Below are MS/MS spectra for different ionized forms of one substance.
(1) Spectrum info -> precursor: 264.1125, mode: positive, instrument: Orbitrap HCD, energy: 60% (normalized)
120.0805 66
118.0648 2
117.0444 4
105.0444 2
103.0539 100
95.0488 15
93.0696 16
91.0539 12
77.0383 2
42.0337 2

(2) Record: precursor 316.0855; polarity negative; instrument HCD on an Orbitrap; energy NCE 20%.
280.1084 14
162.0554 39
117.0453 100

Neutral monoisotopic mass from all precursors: 281.1158 from 264.1125 as [M+H-H2O]+, 281.1161 from 316.0855 as [M+Cl]-.
formula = C16H15N3O2
fragments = from the [M+Cl]- precursor, 280.1084 C16H14N3O2-, 162.0554 C9H8NO2-, 117.0453 C7H5N2-
smiles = N#Cc1ccc(NC(=O)NCC(O)c2ccccc2)cc1
